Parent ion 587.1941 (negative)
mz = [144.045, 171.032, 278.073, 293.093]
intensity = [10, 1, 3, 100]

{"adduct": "[2M-H]-", "formula": "C17H14N2O3", "smiles": "COc1ccc(NC(=O)c2c[nH]c(=O)c3ccccc23)cc1", "instrument": "Bruker timsTOF Pro 2", "collision_energy": "40 eV", "ccs": "249.5"}
